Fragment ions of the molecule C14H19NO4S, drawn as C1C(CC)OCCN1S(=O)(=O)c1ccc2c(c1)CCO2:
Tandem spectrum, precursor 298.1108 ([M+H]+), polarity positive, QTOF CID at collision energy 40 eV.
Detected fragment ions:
Abundant, > 30 % | 119.050 [C8H7O+] 135.044
Less abundant, 5–30 % | 91.055 [C7H7+] 183.012 [C8H7O3S+]
Low abundance, ≤ 5 % | 84.081 [C5H10N+]
CCS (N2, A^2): 164.7
